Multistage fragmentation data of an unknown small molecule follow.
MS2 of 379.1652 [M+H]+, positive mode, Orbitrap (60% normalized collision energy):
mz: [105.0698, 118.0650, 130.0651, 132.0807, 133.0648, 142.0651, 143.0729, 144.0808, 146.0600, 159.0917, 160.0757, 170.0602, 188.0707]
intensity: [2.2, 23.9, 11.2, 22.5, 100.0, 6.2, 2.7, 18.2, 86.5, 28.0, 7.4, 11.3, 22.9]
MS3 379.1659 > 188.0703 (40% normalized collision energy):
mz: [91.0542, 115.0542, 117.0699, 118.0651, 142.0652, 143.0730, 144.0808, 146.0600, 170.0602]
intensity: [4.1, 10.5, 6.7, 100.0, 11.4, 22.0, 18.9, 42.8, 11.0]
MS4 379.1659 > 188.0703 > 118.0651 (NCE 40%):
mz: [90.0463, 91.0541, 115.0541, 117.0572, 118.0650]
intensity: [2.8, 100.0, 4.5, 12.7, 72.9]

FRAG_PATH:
C22H23N2O4+ -(C11H13NO2)-> C11H10NO2+ -(C3H2O2)-> C8H8N+
Identify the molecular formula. C22H22N2O4. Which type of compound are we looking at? Organic acids and derivatives / Carboxylic acids and derivatives. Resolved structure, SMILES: O=C(CCc1ccc2c(c1)CCO2)NC(Cc1c[nH]c2ccccc12)C(=O)O.
